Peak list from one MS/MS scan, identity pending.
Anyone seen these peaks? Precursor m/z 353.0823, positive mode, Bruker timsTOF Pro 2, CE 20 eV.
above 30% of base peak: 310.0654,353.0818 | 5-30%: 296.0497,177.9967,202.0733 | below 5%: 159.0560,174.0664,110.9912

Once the [M+H]+ adduct is accounted for, M = 353.0823 - 1.0073 = 352.0750 Da.
Accurate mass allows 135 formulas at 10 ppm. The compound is C16H12N6O2S (+2.2 ppm, 14 rings plus double bonds).
With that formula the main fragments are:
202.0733 C9H8N5O+, loss of C7H5NOS
177.9967 C8H4NO2S+, loss of C8H9N5
159.0560 C9H7N2O+, loss of C7H6N4OS
Identified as Cn1nnnc1-c1cccc(NC(=O)c2cc(-c3cccs3)on2)c1 (molecular formula C16H12N6O2S).
